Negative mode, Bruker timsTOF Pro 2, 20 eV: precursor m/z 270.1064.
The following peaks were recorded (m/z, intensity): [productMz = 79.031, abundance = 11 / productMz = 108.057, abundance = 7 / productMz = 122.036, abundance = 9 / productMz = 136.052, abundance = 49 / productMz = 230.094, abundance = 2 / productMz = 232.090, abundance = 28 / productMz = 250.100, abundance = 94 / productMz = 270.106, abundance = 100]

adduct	[M-H]-
neutral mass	271.1132
candidate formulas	C14H19ClFNO (-0.9 ppm), C12H15F2N3O2 (+1.6 ppm), C7H16ClF2N7 (+4.8 ppm), C15H14FN3O (+5.9 ppm), C12H18FN3OS (-6.6 ppm); 16 CHNOPSFCl formulas within 10 ppm
formula	C12H15F2N3O2
fragments	250.100 C12H13FN3O2-, 232.090 C12H11FN3O-, 122.036 C5H4N3O-, 108.057 C5H6N3-, 79.031 C4H3N2-
neutral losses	FH (hydrogen fluoride) to 250.100
smiles	O=C(NCC1(O)CCC(F)(F)CC1)c1cnccn1
